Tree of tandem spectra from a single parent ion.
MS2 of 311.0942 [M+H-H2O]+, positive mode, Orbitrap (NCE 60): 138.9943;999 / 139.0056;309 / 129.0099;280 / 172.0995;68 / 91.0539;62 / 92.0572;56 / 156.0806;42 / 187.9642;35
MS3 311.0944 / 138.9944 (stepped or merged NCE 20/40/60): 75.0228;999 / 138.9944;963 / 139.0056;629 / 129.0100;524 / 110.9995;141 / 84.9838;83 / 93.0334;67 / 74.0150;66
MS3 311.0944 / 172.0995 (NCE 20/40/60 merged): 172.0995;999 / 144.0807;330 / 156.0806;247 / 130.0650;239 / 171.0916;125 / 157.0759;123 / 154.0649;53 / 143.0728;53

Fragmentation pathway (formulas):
C18H16ClN2O+, minus C11H12N2 gives C7H4ClO+
C18H16ClN2O+, minus C7H4ClO gives C11H12N2+
formula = C18H17ClN2O2
smiles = c1ccc2c(c1)c(C(O)CNC(=O)c1cccc(Cl)c1)cn2C
